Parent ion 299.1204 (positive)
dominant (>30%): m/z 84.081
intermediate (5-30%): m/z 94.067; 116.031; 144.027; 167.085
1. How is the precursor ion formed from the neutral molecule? [M+H]+
2. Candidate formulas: C9H22N4O3S2 (-0.7 ppm), C14H16F2N2O3 (+0.8 ppm), C10H23N2O4PS (+5.1 ppm), C12H15F5N2O (+9.0 ppm), C16H23ClOS (-9.0 ppm); 38 CHNOPSFCl formulas within 10 ppm
3. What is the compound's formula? C14H16F2N2O3
4. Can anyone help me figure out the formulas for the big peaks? 144.027 C6H4F2NO+; 116.031 C5H4F2N+; 84.081 C5H10N+
5. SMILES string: CC(=O)N1CCC(C)(C(=O)Nc2cc(F)cc(F)c2O)C1
6. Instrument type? Bruker timsTOF Pro 2
7. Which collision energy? 60 eV
8. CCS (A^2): 170.3
